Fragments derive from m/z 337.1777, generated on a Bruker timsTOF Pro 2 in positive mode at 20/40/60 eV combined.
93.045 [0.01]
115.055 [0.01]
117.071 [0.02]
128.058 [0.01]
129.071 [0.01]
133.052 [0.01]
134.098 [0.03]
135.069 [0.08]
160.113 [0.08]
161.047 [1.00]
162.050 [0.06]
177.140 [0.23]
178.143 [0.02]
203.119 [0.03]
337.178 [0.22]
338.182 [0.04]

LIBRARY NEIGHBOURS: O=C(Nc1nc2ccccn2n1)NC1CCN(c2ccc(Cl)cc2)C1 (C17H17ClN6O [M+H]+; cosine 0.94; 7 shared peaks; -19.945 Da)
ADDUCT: [M+H]+
CANDIDATE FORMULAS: C18H20N6O (+1.7 ppm), C10H24N8O3S (+3.6 ppm), C15H26F2N2O2S (+6.3 ppm), C19H25FO4 (-9.7 ppm); 41 CHNOPSFCl formulas within 10 ppm
FORMULA: C18H20N6O
PRECURSOR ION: C18H21N6O+
GROUPS: tertiary amine; urea; benzene ring; pyridine; pyrrolidine
SMILES: CN1CCC(NC(=O)Nc2nc3ccccn3n2)C1c1ccccc1
